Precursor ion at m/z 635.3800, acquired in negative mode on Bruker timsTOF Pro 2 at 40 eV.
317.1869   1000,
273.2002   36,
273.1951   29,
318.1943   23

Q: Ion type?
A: [2M-H]-
Q: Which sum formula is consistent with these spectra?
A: C18H26N2O3
Q: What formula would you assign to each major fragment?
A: 317.1869 C18H25N2O3-
Q: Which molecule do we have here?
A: 3-{[3-ethyl-4-(morpholin-4-yl)pyrrolidin-1-yl]methyl}benzoic acid
Q: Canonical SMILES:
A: CCC1CN(Cc2cccc(C(=O)O)c2)CC1N1CCOCC1
